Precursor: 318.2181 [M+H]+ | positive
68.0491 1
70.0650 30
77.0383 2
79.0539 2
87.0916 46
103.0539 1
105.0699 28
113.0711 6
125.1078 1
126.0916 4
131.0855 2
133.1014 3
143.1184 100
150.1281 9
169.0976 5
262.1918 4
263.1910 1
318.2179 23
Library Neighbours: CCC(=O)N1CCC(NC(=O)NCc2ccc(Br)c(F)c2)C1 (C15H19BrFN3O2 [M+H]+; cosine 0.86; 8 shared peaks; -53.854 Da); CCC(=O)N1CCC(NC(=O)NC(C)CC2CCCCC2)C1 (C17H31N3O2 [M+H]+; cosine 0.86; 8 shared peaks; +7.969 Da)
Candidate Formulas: C18H27N3O2 (+1.6 ppm), C13H27F4N3O (+5.7 ppm), C11H24FN9O (+6.4 ppm); 12 CHNOPSFCl formulas within 10 ppm
Formula: C18H27N3O2
Diagnostic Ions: 70.0650 = pyrrolinium (proline/pyrrolidine immonium)
Smiles: C1C(NC(=O)NCCCc2ccccc2C)CCN1C(=O)CC
Instrument: Bruker timsTOF Pro 2
Collision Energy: stepped 20/40/60 eV
Ccs: 174.3
